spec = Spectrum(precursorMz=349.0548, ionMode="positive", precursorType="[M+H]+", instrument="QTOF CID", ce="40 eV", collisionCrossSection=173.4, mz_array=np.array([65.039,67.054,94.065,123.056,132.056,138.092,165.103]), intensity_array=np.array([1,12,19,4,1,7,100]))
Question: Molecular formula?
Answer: C16H17BrN2O2
Question: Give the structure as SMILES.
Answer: N#CC1(C(=O)N2CCOc3ccc(Br)cc3C2)CCCC1
Question: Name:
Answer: 1-(7-bromo-2,3,4,5-tetrahydro-1,4-benzoxazepine-4-carbonyl)cyclopentane-1-carbonitrile
